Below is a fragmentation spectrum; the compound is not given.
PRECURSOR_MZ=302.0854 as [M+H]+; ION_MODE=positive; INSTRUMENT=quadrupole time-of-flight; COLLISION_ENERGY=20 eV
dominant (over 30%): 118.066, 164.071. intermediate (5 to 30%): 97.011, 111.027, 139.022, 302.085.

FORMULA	C16H15NO3S
GROUPS	carboxylic acid, amide, benzene ring, thiophene
SMILES	O=C(O)C1CN(C(=O)CCc2ccsc2)c2ccccc21
NAME	1-[3-(thiophen-3-yl)propanoyl]-2,3-dihydro-1H-indole-3-carboxylic acid
